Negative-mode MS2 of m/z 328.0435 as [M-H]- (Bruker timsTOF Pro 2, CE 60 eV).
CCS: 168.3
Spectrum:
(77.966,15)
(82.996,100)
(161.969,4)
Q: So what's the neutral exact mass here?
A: 329.0504
Q: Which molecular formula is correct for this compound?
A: C12H15N3O4S2
Q: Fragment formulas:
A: 161.969 C4H4NO2S2-; 82.996 C4H3S-; 77.966 NO2S-
Q: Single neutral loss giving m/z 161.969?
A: C8H10N2O2
Q: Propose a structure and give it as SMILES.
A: c1(C)nn(C)c(C)c1C(NS(=O)(=O)c1cccs1)C(=O)O
Q: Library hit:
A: 2-(thiophene-2-sulfonamido)-2-(1,3,5-trimethyl-1H-pyrazol-4-yl)acetic acid
